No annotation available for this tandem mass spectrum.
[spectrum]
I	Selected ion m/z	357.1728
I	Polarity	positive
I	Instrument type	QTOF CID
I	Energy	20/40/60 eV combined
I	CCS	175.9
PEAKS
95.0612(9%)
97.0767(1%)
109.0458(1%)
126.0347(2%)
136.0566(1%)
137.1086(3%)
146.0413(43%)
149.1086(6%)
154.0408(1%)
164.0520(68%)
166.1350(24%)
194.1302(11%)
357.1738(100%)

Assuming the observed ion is [M+H]+, M is 357.1728 - 1.0073 = 356.1655 Da.
formula_candidates=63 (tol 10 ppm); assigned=C19H21FN4O2; error=+1.9 ppm; rdbe=11
Consistent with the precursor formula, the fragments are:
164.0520 C9H7FNO+, loss of C10H15N3O
146.0413 C9H5FN+, loss of C10H17N3O2
Bond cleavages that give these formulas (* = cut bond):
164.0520 *C1CC(=O)Nc2cc(F)ccc21
Final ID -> Cn1cc(CC2CCN(C(=O)C3CC(=O)Nc4cc(F)ccc43)C2)cn1 | C19H21FN4O2
